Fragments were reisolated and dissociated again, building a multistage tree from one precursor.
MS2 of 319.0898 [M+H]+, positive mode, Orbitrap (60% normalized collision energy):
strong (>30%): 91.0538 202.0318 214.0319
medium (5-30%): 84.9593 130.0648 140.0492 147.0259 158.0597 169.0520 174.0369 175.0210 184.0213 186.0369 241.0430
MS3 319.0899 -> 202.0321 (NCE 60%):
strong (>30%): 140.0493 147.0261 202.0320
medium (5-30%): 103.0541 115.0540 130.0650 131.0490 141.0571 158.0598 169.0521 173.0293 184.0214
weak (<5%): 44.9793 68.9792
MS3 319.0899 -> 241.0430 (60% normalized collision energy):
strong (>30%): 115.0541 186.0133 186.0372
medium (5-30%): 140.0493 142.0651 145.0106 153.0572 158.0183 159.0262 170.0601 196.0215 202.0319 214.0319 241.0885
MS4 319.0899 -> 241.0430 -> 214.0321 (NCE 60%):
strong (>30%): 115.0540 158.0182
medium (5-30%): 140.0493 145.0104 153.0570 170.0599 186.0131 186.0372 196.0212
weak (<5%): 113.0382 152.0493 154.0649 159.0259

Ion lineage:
C19H15N2OS+ -(C6H6)-> C13H9N2OS+ -(CHN)-> C12H8NOS+
Which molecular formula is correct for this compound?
C19H14N2OS
Identify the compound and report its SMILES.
O=c1[nH]c(Cc2ccccc2)nc2scc(-c3ccccc3)c12
